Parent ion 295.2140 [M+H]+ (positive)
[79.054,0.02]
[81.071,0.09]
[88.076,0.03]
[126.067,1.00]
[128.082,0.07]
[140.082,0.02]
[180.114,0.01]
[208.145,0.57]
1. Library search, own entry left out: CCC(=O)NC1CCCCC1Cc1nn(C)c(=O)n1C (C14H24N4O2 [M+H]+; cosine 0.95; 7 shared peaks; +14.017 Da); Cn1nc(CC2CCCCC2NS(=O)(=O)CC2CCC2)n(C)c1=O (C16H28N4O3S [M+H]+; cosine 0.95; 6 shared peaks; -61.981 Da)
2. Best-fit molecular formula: C15H26N4O2
3. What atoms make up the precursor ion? C15H27N4O2+
4. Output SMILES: c1(=O)n(C)nc(CC2CCCCC2NC(=O)C(C)C)n1C
5. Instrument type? Bruker timsTOF Pro 2
6. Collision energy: 40 eV
7. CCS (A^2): 172.8
